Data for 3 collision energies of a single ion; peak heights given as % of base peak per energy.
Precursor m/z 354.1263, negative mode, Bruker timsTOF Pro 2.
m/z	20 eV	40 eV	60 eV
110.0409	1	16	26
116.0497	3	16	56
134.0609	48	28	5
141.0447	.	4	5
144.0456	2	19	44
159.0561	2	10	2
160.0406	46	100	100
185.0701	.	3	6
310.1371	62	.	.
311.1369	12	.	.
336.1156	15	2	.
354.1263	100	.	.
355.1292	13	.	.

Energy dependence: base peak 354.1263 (C19H17FN3O3-) at low CE -> 160.0406 (C9H6NO2-) at high CE.
Fragmented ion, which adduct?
[M-H]-
Major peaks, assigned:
336.1156 C19H15FN3O2-; 310.1371 C18H17FN3O-; 160.0406 C9H6NO2-; 159.0561 C9H7N2O-; 144.0456 C9H6NO-; 134.0609 C8H8NO-; 116.0497 C8H6N-; 110.0409 C6H5FN-
Based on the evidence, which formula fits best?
C19H18FN3O3
Output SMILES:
C(N)(=O)c1ccccc1CC(=O)NC1CCN(c2ccccc2F)C1=O
